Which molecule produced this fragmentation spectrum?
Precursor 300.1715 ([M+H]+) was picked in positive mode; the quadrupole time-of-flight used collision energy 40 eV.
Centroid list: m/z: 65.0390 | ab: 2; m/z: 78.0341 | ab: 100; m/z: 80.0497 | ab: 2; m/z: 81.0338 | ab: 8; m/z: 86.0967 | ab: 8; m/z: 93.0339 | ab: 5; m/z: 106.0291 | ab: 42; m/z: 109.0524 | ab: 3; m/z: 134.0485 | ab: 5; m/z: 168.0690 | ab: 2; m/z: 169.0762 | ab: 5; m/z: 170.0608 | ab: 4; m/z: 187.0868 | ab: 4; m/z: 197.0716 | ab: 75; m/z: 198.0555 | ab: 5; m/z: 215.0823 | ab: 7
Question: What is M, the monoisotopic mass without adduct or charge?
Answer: 299.1634
Question: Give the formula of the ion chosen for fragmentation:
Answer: C17H22N3O2+
Question: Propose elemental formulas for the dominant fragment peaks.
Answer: 197.0716 C12H9N2O+; 106.0291 C6H4NO+; 78.0341 C5H4N+
Question: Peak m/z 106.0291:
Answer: C6H4NO+
Question: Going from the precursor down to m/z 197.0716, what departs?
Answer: C5H13NO
Question: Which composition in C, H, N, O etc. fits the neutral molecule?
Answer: C17H21N3O2
Question: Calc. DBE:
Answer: 9
Question: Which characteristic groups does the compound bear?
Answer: amide, tertiary amine, pyridine, piperidine, furan
Question: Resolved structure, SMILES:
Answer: O=C(NCC(c1ccco1)N1CCCCC1)c1ccccn1
